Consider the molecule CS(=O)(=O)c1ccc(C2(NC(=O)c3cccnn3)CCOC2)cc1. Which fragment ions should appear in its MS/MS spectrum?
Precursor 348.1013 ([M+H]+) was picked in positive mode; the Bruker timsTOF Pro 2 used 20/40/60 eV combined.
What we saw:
(124.0515,100) C5H6N3O+ | (225.0595,60) C11H13O3S+ | (118.0778,25) C9H10+ | (117.0701,21) C9H9+ | (115.0530,16) C9H7+ | (107.0237,15) C5H3N2O+ | (79.0566,12) | (107.0500,12) | (121.0298,7) | (118.0456,6)
(116.0622,6) C9H8+ | (145.0628,5) | (91.0553,5) | (169.0324,4) C8H9O2S+ | (125.0358,4) | (177.0635,4)
